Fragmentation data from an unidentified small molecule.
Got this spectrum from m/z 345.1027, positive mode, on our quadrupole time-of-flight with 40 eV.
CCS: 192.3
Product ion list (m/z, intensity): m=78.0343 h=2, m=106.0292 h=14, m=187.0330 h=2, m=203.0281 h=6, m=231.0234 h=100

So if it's [M+H]+, the molecule itself is 345.1027 - 1.0073 = 344.0954 Da.
Taking C16H16N4O3S from the 93 candidates at 10 ppm (+3.2 ppm error, RDBE 11).
Identify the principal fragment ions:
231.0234 C11H7N2O2S+, loss of C5H10N2O
203.0281 C10H7N2OS+, loss of C6H10N2O2
106.0292 C6H4NO+, loss of C10H13N3O2S
Cleaved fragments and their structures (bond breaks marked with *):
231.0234 *C(=O)c1sccc1NC(=O)c1ccncc1
203.0281 *c1sccc1NC(=O)c1ccncc1
106.0292 *C(=O)c1ccncc1
All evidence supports C16H16N4O3S with the connectivity O=C(CNC(=O)c1sccc1NC(=O)c1ccncc1)NC1CC1.
